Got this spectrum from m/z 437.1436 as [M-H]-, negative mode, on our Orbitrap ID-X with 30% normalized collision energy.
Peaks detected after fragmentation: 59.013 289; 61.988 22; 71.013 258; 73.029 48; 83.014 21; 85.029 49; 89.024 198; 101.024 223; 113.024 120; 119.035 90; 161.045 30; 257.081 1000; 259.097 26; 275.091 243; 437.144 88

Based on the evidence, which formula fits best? C21H26O10. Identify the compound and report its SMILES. Cc1cc(=O)c2c(O)c3c(cc2o1)OC(C(C)(C)OC1OC(CO)C(O)C(O)C1O)C3. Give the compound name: Monnieriside g.
